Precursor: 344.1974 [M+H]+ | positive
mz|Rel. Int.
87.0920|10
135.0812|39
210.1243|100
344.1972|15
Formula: C19H25N3O3
Fragments: 210.1243 C10H16N3O2+, 135.0812 C9H11O+, 87.0920 C4H11N2+
Smiles: COc1cccc(C(C)N2CCN(C(=O)Cc3cc(C)on3)CC2)c1
Name: 1-{4-[1-(3-methoxyphenyl)ethyl]piperazin-1-yl}-2-(5-methyl-1,2-oxazol-3-yl)ethan-1-one
Instrument: Bruker timsTOF Pro 2
Collision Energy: 20 eV
Ccs: 179.6
